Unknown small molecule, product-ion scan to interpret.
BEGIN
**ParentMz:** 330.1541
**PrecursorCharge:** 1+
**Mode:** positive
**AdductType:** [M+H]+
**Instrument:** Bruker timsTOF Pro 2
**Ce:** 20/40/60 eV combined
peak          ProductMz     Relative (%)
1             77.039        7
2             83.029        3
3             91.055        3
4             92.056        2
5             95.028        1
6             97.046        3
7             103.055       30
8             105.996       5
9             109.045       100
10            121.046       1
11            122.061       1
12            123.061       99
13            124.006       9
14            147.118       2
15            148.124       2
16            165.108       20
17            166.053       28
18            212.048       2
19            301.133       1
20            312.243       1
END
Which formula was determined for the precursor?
C16H25FNO3S+
What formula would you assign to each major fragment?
166.053 C5H12NO3S+; 165.108 C11H14F+; 124.006 C2H6NO3S+; 109.045 C7H6F+; 105.996 C2H4NO2S+; 77.039 C6H5+
Composition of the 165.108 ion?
C11H14F+
Loss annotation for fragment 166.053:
C11H13F
Which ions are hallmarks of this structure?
109.045 = fluorobenzyl; 77.039 = phenyl
Which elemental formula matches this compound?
C16H24FNO3S
Ring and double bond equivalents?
5
What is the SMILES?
c1ccc(F)cc1C(NC(=O)CS(=O)(=O)C(C)C)C(C)(C)C
Record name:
N-[1-(3-fluorophenyl)-2,2-dimethylpropyl]-2-(propane-2-sulfonyl)acetamide
